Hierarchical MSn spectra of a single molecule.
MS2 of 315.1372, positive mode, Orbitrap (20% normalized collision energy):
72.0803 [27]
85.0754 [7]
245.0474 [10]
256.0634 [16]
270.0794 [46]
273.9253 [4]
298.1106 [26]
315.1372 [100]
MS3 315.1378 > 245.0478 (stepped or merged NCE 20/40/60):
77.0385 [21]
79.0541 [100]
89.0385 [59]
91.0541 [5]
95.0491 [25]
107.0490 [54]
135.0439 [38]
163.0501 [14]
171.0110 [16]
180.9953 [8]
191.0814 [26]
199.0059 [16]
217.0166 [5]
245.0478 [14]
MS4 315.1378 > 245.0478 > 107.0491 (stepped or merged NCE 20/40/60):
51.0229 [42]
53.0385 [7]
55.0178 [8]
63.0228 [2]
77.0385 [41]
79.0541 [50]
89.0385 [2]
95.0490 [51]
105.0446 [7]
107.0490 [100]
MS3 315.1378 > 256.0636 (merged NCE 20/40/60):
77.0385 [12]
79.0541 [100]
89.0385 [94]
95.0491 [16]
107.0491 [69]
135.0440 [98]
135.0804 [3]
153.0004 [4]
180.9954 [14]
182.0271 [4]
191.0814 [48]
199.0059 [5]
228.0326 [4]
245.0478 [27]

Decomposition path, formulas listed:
C14H23N2O4S+ -(C3H9N)-> C11H14NO4S+
{"adduct": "[M+H]+", "formula": "C14H22N2O4S", "smiles": "CCOC(=O)Cc1cccc(S(=O)(=O)NC(C)CCN)c1"}
